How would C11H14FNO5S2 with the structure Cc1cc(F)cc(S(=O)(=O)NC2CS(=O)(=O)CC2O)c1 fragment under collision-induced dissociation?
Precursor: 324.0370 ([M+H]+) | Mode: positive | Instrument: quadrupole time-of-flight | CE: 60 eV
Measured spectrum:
69.057:2 83.030:62 89.040:8 109.045:100
